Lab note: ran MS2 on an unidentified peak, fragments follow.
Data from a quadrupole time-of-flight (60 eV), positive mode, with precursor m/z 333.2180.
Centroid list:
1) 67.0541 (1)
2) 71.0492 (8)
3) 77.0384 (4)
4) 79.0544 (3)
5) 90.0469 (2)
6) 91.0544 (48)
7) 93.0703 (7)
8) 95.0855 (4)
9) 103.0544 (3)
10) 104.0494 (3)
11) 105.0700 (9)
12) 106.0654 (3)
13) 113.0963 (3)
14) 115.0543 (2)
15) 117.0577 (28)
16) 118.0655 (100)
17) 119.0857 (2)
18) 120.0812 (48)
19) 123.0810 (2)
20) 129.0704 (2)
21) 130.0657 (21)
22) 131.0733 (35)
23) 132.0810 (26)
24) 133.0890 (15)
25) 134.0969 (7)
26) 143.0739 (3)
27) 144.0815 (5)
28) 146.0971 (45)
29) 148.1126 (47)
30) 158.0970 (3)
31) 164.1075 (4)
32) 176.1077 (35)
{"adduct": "[M+H]+", "formula": "C19H28N2O3", "smiles": "CCC1OCCCC1C(=O)NCc1ccccc1N1CCOCC1"}
